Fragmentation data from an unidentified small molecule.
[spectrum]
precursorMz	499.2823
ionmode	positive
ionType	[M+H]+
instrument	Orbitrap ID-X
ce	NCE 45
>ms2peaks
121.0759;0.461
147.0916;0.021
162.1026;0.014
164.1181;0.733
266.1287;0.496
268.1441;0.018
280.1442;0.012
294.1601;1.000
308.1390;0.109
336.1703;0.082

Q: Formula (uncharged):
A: C29H34N6O2
Q: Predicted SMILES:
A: CCOc1nc2c(c(C)nn2-c2cccc(C)c2)c(C)c1CCC(=O)N1CCN(c2ccccn2)CC1
